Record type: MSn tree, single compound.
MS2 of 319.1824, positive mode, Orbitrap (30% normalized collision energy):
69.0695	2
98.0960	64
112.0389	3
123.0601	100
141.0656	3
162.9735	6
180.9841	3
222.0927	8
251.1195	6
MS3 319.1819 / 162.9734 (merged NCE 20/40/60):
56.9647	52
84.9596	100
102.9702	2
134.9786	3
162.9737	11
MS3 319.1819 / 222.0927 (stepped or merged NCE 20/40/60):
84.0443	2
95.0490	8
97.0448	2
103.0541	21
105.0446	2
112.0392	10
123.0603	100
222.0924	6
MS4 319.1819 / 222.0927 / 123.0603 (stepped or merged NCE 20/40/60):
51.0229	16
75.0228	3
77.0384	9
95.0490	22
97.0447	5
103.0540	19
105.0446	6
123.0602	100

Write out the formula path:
C18H24FN2O2+, minus C6H11N gives C12H13FNO2+, minus C4H5NO2 gives C8H8F+
Q: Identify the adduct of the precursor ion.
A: [M+H]+
Q: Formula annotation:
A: C18H23FN2O2
Q: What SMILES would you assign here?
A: Cc1cccc(F)c1CNC(=O)C1CC(=O)N(C2CCCC2)C1
